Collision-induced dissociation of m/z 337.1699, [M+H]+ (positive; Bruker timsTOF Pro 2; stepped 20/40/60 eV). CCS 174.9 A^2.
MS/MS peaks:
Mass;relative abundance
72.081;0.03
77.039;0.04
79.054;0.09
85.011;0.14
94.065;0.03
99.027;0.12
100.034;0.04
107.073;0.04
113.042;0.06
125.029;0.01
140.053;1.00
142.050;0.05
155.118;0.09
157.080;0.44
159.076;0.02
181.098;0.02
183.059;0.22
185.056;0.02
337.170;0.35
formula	C16H24N4O2S
smiles	N1(C2CC2)CC(CNC(=O)NCc2nc(C(C)C)cs2)CC1=O
